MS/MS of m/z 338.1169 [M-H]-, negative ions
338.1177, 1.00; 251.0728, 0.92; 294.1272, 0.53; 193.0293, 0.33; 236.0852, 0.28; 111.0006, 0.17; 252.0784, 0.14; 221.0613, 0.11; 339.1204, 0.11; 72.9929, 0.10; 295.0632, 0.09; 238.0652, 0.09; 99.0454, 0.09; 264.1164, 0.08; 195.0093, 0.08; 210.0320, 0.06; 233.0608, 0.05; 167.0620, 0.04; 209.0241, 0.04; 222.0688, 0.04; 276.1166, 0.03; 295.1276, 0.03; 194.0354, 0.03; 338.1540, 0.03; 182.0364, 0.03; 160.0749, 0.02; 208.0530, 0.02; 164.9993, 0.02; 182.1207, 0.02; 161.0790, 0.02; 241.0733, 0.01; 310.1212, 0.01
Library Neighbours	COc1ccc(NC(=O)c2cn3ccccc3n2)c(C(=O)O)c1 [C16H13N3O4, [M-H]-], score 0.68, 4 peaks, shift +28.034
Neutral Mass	339.1237
Formula	C17H22ClNO4
Groups	carboxylic acid; amide; benzene ring; aryl chloride
Smiles	Clc1ccc(C(NC(=O)C2CC(C)C(C(=O)O)O2)C(C)C)cc1
Instrument	Bruker timsTOF Pro 2
Collision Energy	40 eV
Ccs	181.3
